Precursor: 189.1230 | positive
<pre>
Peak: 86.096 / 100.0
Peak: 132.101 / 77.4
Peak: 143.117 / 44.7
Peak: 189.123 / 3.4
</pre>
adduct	[M+H]+
neutral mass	188.1161
candidate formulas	C8H16N2O3 (-2.0 ppm)
formula	C8H16N2O3
fragments	143.117 C7H15N2O+, 132.101 C6H14NO2+, 86.096 C5H12N+
neutral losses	CH2O2 (formic acid (or H2O + CO)) to 143.117
diagnostic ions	86.096 = leucine/isoleucine immonium
groups	carboxylic acid; amide; primary amine
smiles	CC(C)CC(NC(=O)CN)C(=O)O
name	Glycyl-L-leucine
instrument	Orbitrap ID-X
collision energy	NCE 20
